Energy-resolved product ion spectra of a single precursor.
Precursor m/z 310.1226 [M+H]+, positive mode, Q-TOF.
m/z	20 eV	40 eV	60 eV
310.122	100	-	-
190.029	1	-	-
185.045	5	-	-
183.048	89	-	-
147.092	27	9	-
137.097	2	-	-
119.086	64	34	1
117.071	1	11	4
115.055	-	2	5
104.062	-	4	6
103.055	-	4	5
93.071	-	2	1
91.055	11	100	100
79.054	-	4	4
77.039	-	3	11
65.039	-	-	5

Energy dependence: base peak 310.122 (C14H20N3O3S+) at low CE -> 91.055 (C7H7+) at high CE.
1. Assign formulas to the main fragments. 183.048 C9H11O2S+; 119.086 C9H11+; 117.071 C9H9+; 91.055 C7H7+; 77.039 C6H5+
2. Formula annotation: C14H19N3O3S
3. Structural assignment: CCCc1ccc(S(=O)(=O)Nc2nnc(CCC)o2)cc1
4. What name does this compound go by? 4-propyl-N-(5-propyl-1,3,4-oxadiazol-2-yl)benzene-1-sulfonamide
